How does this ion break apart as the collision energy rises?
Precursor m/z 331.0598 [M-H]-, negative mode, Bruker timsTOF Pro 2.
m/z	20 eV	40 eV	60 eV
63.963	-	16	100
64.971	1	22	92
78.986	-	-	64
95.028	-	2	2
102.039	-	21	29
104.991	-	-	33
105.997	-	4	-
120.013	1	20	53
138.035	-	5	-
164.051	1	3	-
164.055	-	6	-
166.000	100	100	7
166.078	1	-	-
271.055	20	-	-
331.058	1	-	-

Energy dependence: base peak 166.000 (C4H8NO2S2-) at low CE -> 63.963 (O2S-) at high CE.
1. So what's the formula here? C13H17FN2O3S2
2. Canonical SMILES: O=C(NCCS(=O)(=O)N1CCSCC1)c1ccc(F)cc1
